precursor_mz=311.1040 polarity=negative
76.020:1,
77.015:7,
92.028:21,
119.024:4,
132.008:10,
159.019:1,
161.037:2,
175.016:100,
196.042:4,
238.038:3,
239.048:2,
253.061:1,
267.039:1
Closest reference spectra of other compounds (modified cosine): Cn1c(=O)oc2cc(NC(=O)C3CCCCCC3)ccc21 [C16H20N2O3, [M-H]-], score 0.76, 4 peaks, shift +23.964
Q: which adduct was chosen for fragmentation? [M-H]-
Uncharged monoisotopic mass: 312.1110
Possible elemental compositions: C9H18ClFN6O3 (-0.1 ppm), C17H16N2O4 (+0.9 ppm), C13H20F3O3P (+3.4 ppm), C10H21FN4O2S2 (+7.3 ppm); 53 CHNOPSFCl formulas within 10 ppm
Determine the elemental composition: C17H16N2O4
Assign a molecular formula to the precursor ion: C17H15N2O4-
Annotate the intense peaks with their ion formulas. 175.016 C8H3N2O3-; 132.008 C7H2NO2-; 119.024 C6H3N2O-; 92.028 C6H4O-
Putative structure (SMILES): c1cc(NC(=O)c2cccc(OCC)c2)cc2oc(=O)n(C)c12
What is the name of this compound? 3-ethoxy-N-(3-methyl-2-oxo-2,3-dihydro-1,3-benzoxazol-6-yl)benzamide
Instrument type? Bruker timsTOF Pro 2
Which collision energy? 60 eV
Collision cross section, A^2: 180.3
